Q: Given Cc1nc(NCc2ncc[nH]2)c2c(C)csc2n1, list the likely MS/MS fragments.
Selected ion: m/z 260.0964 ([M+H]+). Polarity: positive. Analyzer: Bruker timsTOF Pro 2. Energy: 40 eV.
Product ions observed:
mz	abundance	ion
81.045	63	C4H5N2+
136.022	6
139.033	6
163.033	100	C8H7N2S+
180.059	92	C8H10N3S+
192.059	10	C9H10N3S+
